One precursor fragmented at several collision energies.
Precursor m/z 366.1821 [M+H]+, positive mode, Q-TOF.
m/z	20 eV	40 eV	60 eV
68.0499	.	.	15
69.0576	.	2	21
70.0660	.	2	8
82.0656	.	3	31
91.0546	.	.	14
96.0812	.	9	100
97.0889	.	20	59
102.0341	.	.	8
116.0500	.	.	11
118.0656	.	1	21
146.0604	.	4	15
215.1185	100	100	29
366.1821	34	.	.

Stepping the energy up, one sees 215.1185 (C13H15N2O+) lose its lead to 96.0812 (C6H10N+).
Question: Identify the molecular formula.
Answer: C21H23N3O3
Question: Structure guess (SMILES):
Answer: COc1ccc(NC(=O)C2CCCN2CCOc2cccc(C#N)c2)cc1
